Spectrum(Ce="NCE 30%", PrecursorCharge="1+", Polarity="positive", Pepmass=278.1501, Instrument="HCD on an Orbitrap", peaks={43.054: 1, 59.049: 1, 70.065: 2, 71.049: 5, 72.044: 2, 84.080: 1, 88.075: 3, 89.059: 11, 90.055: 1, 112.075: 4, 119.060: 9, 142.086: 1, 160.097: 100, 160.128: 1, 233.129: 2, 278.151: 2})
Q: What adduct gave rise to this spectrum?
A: [M+H]+
Q: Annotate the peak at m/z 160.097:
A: C7H14NO3+
Q: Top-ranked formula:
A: C14H19N3O3
Q: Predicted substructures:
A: amide; alcohol; benzene ring; imidazole
Q: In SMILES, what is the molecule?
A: C(O)C(C)(Cn1cnc2ccccc21)NC(=O)C(C)O
